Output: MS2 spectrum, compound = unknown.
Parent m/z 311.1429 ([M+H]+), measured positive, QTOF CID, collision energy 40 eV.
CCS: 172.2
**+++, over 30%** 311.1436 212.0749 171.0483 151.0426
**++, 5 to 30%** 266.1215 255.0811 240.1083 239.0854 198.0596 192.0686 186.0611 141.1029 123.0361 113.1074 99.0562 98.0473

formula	C13H16F2N6O
smiles	CCCC1C(=O)NCCN1c1ccc2nnc(C(F)F)n2n1
